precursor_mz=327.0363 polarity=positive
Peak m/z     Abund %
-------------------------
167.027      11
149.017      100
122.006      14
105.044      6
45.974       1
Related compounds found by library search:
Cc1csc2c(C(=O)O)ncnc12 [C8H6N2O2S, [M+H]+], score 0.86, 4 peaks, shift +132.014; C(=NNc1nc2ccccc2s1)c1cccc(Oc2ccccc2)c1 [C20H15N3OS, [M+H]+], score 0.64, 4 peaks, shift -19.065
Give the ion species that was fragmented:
[M+H]+
Formula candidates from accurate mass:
C6H14Cl2F2N6OS (-1.4 ppm), C12H8F2N4O3S (+1.6 ppm), C15H10N4OS2 (-1.8 ppm), C7H9ClF2N8OS (+4.2 ppm), C13H10O10 (+5.0 ppm); 58 CHNOPSFCl formulas within 5 ppm
Which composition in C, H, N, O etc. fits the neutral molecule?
C15H10N4OS2
Resolved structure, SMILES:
O=c1nc(SCc2cccc3nsnc23)[nH]c2ccccc12
Instrument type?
Orbitrap ID-X
Which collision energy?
60% (normalized)
